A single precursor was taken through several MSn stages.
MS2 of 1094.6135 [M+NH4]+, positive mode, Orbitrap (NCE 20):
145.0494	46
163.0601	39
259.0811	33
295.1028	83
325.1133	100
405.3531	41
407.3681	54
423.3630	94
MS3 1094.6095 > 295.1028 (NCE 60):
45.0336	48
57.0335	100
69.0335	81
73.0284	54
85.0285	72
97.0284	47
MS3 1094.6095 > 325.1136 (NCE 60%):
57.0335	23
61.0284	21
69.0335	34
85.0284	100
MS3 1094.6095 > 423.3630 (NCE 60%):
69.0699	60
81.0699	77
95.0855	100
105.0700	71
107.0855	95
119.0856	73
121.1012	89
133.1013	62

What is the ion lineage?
C53H92NO22+ -(C42H73NO13)-> C11H19O9+
C53H92NO22+ -(C41H71NO12)-> C12H21O10+
Elemental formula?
C53H88O22
What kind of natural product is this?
Terpenoids > Triterpenoids > Oleanane triterpenoids
What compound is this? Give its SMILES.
CC1(C)CCC2(COC3OC(CO)C(O)C(O)C3O)C(O)CC3(C)C(=CCC4C5(C)CCC(OC6OC(COC7OC(COC8OCC(O)C(O)C8O)C(O)C(O)C7O)C(O)C(O)C6O)C(C)(C)C5CCC43C)C2C1
Organism(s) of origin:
Gymnema sylvestre
